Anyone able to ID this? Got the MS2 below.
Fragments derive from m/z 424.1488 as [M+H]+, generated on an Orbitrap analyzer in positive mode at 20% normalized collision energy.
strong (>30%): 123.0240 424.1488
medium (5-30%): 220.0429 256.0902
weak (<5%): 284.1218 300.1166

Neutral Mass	423.1417
Precursor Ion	C23H23FN3O2S+
Fragments	284.1218 C16H18N3S+, 256.0902 C14H14N3S+, 123.0240 C7H4FO+
Formula	C23H22FN3O2S
Rdbe	14
Groups	amide; benzene ring; thiazole; aryl fluoride
Smiles	O=C(c1ccc(F)cc1)N1CCCN(C(=O)c2csc(Cc3ccccc3)n2)CC1
